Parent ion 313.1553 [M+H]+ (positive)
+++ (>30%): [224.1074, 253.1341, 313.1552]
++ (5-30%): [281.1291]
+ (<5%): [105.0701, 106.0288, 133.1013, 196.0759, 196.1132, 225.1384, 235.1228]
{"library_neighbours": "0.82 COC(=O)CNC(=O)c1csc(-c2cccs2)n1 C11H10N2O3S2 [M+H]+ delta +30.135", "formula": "C18H20N2O3", "fragments": "281.1291 C17H17N2O2+, 253.1341 C16H17N2O+, 224.1074 C15H14NO+", "groups": "ester, amide, methoxy, benzene ring, pyridine", "smiles": "COC(=O)c1cc(C(=O)NCC(C)c2cccc(C)c2)ccn1", "instrument": "Bruker timsTOF Pro 2", "collision_energy": "20 eV", "ccs": "178.0"}
